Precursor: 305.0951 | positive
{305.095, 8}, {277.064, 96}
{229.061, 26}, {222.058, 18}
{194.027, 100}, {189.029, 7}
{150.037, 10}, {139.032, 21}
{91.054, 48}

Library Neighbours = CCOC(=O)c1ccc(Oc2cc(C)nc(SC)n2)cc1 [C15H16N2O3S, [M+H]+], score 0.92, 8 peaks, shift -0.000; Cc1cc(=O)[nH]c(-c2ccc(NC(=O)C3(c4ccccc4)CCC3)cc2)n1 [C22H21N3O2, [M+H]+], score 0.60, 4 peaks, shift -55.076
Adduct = [M+H]+
Candidate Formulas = C13H18FO5P (+0.8 ppm), C15H16N2O3S (-1.1 ppm), C16H9FN6 (+1.8 ppm), C15H19ClF2S (+4.7 ppm), C12H17FN2O4S (-4.9 ppm); 32 CHNOPSFCl formulas within 5 ppm
Formula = C15H16N2O3S
Precursor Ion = C15H17N2O3S+
Fragments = 194.027 C9H8NO2S+; 91.054 C7H7+
Diagnostic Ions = 91.054 = benzyl/tropylium
Smiles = Cc1ccnc(NC(=O)CS(=O)(=O)Cc2ccccc2)c1
Name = N-(4-Methyl-pyridin-2-yl)-2-phenylmethanesulfonyl-acetamide
Instrument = Orbitrap ID-X
Collision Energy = 45% (normalized)
